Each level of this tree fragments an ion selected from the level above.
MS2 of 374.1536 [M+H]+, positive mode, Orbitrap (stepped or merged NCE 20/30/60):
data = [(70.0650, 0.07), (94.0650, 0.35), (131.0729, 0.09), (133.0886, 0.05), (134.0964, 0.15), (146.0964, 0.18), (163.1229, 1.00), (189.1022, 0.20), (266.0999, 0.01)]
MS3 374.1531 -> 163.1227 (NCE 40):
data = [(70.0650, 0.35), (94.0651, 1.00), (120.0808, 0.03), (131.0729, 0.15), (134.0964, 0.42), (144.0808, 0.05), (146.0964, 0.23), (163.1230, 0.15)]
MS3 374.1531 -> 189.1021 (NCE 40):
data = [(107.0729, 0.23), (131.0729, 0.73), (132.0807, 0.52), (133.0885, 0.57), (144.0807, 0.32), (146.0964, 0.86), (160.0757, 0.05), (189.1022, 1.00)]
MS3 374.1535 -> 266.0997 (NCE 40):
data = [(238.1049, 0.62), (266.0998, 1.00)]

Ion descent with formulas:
C19H24N3O3S+ -(C9H9NO3S)-> C10H15N2+
C19H24N3O3S+ -(C8H11NO2S)-> C11H13N2O+
1. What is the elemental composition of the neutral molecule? C19H23N3O3S
2. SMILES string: S(C)(=O)(=O)c1ccc(CNC(=O)N2CCCC2c2cccc(C)n2)cc1
